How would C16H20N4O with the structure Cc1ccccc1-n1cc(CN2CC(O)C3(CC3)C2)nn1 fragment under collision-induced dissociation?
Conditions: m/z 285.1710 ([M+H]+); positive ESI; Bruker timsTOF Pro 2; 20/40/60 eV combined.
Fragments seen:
[144.0815,100]
[143.0732,28]
[115.0550,25]
[91.0539,24] "C7H7+"
[96.0807,22] "C6H10N+"
[267.1597,21] "C16H19N4+"
[142.0653,17]
[257.1650,16]
[126.0924,15] "C7H12NO+"
[285.1708,15] "C16H21N4O+"
[154.0769,13]
[142.0783,12]
CCS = 174.5
